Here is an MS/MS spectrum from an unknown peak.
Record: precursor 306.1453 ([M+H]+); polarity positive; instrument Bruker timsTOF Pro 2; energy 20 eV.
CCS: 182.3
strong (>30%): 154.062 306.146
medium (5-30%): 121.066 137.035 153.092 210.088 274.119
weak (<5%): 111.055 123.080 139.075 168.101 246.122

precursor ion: C15H20N3O4+
fragments: 274.119 C14H16N3O3+; 154.062 C6H8N3O2+; 153.092 C9H13O2+; 137.035 C6H5N2O2+; 121.066 C8H9O+
formula: C15H19N3O4
rdbe: 8
groups: amide, methoxy, furan
smiles: CCc1ccc(C(COC)NC(=O)c2ccc(=O)n(C)n2)o1
